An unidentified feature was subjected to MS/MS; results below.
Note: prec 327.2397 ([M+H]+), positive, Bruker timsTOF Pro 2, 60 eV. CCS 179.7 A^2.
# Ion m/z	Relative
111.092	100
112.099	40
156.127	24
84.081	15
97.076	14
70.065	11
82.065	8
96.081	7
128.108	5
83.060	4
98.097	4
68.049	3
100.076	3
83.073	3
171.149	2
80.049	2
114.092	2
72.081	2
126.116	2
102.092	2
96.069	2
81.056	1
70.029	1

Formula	C16H30N4O3
Smiles	COCCN1CCN(CC(=O)NC2CCCCNC2=O)CC1C
